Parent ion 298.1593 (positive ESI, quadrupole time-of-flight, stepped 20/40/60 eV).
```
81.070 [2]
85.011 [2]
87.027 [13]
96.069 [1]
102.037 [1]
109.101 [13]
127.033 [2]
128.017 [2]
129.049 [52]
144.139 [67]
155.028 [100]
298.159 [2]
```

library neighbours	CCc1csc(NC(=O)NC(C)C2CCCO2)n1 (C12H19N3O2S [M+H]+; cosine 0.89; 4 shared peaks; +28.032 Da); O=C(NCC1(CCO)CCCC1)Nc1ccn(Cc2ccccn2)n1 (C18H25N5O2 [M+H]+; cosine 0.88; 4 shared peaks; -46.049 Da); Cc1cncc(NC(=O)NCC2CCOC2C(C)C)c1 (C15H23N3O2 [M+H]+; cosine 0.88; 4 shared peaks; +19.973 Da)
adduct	[M+H]+
formula	C14H23N3O2S
precursor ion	C14H24N3O2S+
groups	alcohol; urea; thiazole
smiles	Cc1nc(NC(=O)NCC2(CCO)CCCC2)sc1C
name	3-(4,5-dimethyl-1,3-thiazol-2-yl)-1-{[1-(2-hydroxyethyl)cyclopentyl]methyl}urea
